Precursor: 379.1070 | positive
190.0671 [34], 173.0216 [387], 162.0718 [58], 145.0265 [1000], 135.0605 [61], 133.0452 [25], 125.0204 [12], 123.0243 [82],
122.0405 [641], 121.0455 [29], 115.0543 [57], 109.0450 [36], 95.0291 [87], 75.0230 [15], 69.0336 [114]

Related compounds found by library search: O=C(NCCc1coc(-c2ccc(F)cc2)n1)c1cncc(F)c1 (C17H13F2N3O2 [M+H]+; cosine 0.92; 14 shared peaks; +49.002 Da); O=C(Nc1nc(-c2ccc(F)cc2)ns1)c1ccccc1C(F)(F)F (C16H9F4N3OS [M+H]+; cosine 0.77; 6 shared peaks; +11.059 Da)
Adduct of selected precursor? [M+H]+
Assigned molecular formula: C19H14F4N2O2
Formula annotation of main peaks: 162.0718 C10H9FN+; 145.0265 C7H4F3+; 109.0450 C7H6F+; 95.0291 C6H4F+
Putative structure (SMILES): O=C(NCCc1coc(-c2ccc(F)cc2)n1)c1ccc(C(F)(F)F)cc1
Identity: N-{2-[2-(4-fluorophenyl)-1,3-oxazol-4-yl]ethyl}-4-(trifluoromethyl)benzamide
MS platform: Bruker timsTOF Pro 2
Collision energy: 60 eV
Collision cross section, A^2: 186.2
